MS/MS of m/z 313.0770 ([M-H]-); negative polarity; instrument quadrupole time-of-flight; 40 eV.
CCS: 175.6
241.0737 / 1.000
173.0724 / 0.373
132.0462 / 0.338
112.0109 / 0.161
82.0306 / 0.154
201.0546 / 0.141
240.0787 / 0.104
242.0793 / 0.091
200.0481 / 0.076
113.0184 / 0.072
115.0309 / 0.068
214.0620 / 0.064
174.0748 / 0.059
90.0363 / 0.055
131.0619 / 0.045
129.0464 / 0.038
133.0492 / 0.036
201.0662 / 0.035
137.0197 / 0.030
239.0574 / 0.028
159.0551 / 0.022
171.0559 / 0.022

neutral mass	314.0837
candidate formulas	C15H14N4O2S (+1.7 ppm), C10H15ClN8S (+4.4 ppm), C11H14N4O7 (-6.3 ppm), C14H19Cl2F3 (+8.6 ppm); 66 CHNOPSFCl formulas within 10 ppm
formula	C15H14N4O2S
fragments	214.0620 C11H8N3O2-; 201.0546 C10H7N3O2-; 200.0481 C10H6N3O2-; 173.0724 C10H9N2O-; 131.0619 C8H7N2-; 115.0309 C7H3N2-; 113.0184 C4H5N2S-; 112.0109 C4H4N2S-
smiles	Cc1cnc(NC(=O)c2cc(C3CC3)nc3onc(C)c23)s1
